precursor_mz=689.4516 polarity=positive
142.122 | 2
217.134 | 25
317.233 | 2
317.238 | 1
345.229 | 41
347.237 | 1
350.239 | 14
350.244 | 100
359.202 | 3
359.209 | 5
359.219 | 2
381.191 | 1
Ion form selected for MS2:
[2M+H]+
Monoisotopic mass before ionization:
344.2212
Provide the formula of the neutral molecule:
C19H28N4O2
Deduce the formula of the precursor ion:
C38H57N8O4+
Proposed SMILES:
c1cc(C(=O)N2CCCNC(=O)C2C)ccc1N1CCN(CC)CC1
MS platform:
Bruker timsTOF Pro 2
Energy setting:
40 eV
Collision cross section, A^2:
273.9
